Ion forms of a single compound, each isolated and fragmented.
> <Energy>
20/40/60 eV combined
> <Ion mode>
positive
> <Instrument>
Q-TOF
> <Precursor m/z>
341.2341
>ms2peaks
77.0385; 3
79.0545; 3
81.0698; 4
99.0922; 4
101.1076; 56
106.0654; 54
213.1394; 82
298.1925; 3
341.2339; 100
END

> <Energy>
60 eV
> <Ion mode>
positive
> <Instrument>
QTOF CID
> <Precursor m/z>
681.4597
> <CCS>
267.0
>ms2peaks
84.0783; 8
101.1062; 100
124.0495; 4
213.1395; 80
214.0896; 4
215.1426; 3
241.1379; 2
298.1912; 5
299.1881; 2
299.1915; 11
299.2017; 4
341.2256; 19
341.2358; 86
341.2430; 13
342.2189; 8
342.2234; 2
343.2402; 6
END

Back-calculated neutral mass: 340.2268 from 341.2341 as [M+H]+; 340.2262 from 681.4597 as [2M+H]+.
FORMULA: C20H28N4O
FRAGMENTS: from the [M+H]+ precursor, 213.1394 C14H17N2+; 106.0654 C7H8N+; 101.1076 C5H13N2+; 99.0922 C5H11N2+; 81.0698 C6H9+
SMILES: CN1CCN(C(=O)Cc2ccc(NC3CCCC(C#N)C3)cc2)CC1
NAME: 3-({4-[2-(4-methylpiperazin-1-yl)-2-oxoethyl]phenyl}amino)cyclohexane-1-carbonitrile
